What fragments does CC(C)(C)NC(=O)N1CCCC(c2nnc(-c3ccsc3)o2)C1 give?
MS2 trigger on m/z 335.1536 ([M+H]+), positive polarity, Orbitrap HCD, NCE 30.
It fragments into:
m/z 110.9898 3; 137.0167 2; 207.0588 19; 236.0853 85; 262.0645 100; 279.0912 30
